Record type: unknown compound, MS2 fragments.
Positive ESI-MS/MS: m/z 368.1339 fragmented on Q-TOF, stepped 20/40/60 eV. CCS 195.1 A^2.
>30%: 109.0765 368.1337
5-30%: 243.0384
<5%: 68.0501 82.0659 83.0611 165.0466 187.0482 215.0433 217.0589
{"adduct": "[M+H]+", "neutral_mass": "367.1256", "precursor_ion": "C16H17F3N5O2+", "fragments": "243.0384 C10H6F3N2O2+; 215.0433 C9H6F3N2O+; 109.0765 C6H9N2+; 83.0611 C4H7N2+", "formula": "C16H16F3N5O2", "smiles": "CC(NC(=O)c1ccc2c(c1)[nH]c(=O)n2CC(F)(F)F)c1cnn(C)c1"}
